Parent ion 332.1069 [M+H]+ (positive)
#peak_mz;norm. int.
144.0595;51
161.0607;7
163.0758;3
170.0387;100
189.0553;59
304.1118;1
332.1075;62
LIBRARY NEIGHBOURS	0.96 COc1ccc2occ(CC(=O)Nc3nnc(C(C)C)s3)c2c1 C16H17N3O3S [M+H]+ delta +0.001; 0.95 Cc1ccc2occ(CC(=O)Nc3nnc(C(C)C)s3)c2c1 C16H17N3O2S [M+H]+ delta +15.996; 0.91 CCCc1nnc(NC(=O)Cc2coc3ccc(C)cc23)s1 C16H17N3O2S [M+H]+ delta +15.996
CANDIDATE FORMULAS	C9H23ClN5O2PS (-0.7 ppm), C16H17N3O3S (+1.7 ppm), C12H21F3NO2PS (+4.1 ppm), C15H20Cl2FN3 (-6.7 ppm), C18H15F2NO3 (-7.2 ppm); 67 CHNOPSFCl formulas within 10 ppm
FORMULA	C16H17N3O3S
FRAGMENTS	189.0553 C11H9O3+, 170.0387 C6H8N3OS+, 144.0595 C5H10N3S+
GROUPS	amide, methoxy, benzene ring, furan
SMILES	CCCc1nnc(NC(=O)Cc2coc3ccc(OC)cc23)s1
INSTRUMENT	Bruker timsTOF Pro 2
COLLISION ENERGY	20 eV
CCS	180.4
